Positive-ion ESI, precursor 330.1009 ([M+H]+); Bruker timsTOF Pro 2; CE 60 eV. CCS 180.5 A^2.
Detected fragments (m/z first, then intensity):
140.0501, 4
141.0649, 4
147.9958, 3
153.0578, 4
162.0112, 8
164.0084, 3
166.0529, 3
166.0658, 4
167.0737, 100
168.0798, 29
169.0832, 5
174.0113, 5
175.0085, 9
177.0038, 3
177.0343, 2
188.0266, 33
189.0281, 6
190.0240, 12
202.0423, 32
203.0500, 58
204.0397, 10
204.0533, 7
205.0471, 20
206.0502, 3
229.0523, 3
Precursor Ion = C17H17ClN3O2+
Fragments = 202.0423 C12H9ClN+, 188.0266 C11H7ClN+, 174.0113 C10H5ClN+, 167.0737 C12H9N+, 166.0658 C12H8N+, 162.0112 C9H5ClN+, 153.0578 C11H7N+, 140.0501 C10H6N+
Formula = C17H16ClN3O2
Rdbe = 11
Groups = methoxy; benzene ring; pyridine; aryl chloride
Smiles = COCCc1noc(-c2cc(C3CC3)nc3ccc(Cl)cc23)n1
